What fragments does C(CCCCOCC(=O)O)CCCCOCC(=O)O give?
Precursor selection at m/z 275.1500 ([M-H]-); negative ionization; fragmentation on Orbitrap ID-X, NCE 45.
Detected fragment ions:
intense | 217.145
moderate | 75.008 199.134
faint | 72.993
